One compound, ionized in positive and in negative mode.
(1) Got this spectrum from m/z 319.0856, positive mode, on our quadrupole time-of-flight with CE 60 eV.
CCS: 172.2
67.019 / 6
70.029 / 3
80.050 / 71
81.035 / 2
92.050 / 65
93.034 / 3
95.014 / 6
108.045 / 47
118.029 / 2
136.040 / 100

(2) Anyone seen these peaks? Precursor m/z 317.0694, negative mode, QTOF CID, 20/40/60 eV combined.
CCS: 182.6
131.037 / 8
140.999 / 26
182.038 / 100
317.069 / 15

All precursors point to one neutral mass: 318.0783 from 319.0856 as [M+H]+, 318.0767 from 317.0694 as [M-H]-.
1. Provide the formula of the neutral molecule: C16H15ClN2O3
2. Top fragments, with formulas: from the [M-H]- precursor, 182.038 C9H9ClNO-
3. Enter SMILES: Cc1cc(=O)c(C(=O)N2CC(C)Oc3c(Cl)cccc32)c[nH]1
